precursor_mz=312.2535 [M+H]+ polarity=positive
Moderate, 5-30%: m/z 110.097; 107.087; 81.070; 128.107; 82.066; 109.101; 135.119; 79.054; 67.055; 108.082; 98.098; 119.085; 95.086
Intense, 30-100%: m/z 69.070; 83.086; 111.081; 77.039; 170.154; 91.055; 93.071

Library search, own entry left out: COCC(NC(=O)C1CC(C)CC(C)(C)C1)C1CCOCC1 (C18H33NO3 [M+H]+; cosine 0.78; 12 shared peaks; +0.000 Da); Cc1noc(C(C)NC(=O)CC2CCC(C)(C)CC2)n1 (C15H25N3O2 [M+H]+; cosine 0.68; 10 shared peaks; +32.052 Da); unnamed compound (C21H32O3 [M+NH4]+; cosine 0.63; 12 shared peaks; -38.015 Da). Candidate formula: C18H33NO3. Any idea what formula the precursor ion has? C18H34NO3+. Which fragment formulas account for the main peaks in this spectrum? 170.154 C10H20NO+; 111.081 C7H11O+; 110.097 C7H12N+; 93.071 C7H9+; 91.055 C7H7+; 83.086 C6H11+; 77.039 C6H5+; 69.070 C5H9+. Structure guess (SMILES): CC(NC(=O)C1CC(C)CC(C)(C)C1)C1(OC)CCOCC1. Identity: N-[1-(4-methoxyoxan-4-yl)ethyl]-3,3,5-trimethylcyclohexane-1-carboxamide. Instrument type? Bruker timsTOF Pro 2. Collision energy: 60 eV. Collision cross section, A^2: 182.5.
